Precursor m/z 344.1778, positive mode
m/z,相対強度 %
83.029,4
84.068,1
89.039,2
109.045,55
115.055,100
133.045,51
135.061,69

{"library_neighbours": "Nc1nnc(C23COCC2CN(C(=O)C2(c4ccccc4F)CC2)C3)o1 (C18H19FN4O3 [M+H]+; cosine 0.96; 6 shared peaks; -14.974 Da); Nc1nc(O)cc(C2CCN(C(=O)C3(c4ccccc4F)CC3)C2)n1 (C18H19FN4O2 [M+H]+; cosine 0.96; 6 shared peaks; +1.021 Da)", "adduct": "[M+H]+", "neutral_mass": "343.1696", "formula": "C19H22FN3O2", "fragments": "135.061 C9H8F+; 115.055 C9H7+; 109.045 C7H6F+", "diagnostic_ions": "109.045 = fluorobenzyl", "smiles": "c1cc(F)ccc1C1(C(=O)N2CCN(Cc3cc(C)on3)CC2)CC1", "name": "1-[1-(4-fluorophenyl)cyclopropanecarbonyl]-4-[(5-methyl-1,2-oxazol-3-yl)methyl]piperazine", "instrument": "Bruker timsTOF Pro 2", "collision_energy": "60 eV", "ccs": "183.6"}
